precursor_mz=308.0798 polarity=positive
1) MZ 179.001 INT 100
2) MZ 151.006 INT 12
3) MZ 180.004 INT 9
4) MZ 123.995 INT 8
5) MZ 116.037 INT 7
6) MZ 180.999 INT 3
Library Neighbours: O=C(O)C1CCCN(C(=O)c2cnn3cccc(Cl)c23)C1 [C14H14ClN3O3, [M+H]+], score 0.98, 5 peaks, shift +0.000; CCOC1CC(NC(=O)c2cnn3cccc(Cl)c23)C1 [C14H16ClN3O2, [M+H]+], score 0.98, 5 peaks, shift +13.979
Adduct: [M+H]+
Neutral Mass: 307.0724
Candidate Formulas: C14H14ClN3O3 (+0.5 ppm), C9H17ClF3N3OS (-2.5 ppm), C10H18ClF3NO2P (+3.1 ppm), C8H18FNO8S (-3.9 ppm); 60 CHNOPSFCl formulas within 10 ppm
Formula: C14H14ClN3O3
Smiles: O=C(c1cnn2cccc(Cl)c12)N1CCCC1CC(=O)O
Instrument: Bruker timsTOF Pro 2
Collision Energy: 20/40/60 eV combined
Ccs: 163.5
